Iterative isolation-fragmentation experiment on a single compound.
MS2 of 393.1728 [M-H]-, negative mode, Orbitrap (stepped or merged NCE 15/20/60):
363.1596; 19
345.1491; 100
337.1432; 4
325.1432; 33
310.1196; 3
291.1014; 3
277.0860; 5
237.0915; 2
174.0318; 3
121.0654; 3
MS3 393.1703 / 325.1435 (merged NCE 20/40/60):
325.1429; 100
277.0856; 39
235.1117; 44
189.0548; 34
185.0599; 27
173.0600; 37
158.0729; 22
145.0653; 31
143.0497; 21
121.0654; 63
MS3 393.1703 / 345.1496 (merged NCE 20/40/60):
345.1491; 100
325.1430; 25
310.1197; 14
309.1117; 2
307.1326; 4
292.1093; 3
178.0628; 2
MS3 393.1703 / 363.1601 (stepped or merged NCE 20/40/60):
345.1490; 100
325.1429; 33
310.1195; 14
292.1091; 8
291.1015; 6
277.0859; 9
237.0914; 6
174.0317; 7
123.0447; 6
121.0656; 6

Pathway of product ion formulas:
C21H26FO6-, minus CH5FO2 gives C20H21O4-
C21H26FO6-, minus CH4O2 gives C20H22FO4-
C21H26FO6-, minus CH2O gives C20H24FO5-
1. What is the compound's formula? C21H27FO6
2. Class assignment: Lipids and lipid-like molecules > Steroids and steroid derivatives > Hydroxysteroids
3. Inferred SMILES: CC12C=CC(=O)C=C1CCC1C3CC(O)C(O)(C(=O)CO)C3(C)CC(O)C12F
4. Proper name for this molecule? triamcinolone
